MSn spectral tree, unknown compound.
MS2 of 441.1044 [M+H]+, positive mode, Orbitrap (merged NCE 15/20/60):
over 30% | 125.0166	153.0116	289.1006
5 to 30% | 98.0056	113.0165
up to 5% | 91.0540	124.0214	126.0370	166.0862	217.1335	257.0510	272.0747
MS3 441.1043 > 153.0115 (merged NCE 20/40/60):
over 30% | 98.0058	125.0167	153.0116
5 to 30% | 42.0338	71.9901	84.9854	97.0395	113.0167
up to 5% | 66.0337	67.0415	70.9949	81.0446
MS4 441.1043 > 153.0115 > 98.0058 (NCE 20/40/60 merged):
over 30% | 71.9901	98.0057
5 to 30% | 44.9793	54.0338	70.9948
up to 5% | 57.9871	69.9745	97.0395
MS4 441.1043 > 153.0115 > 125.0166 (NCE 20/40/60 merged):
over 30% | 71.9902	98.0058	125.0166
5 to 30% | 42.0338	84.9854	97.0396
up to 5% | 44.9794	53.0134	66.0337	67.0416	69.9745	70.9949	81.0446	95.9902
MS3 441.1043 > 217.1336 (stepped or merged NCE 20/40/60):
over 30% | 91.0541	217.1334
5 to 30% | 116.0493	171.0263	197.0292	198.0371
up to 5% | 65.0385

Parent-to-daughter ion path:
C21H21N4O3S2+ -(C15H16N2O2S)-> C6H5N2OS+ -(C2HNO)-> C4H4NS+
C21H21N4O3S2+ -(C15H16N2O2S)-> C6H5N2OS+ -(CO)-> C5H5N2S+
What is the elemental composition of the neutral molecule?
C21H20N4O3S2
Output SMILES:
COc1cccc(C2CC(c3cccs3)=NN2C(=O)CSc2ncccn2)c1OC
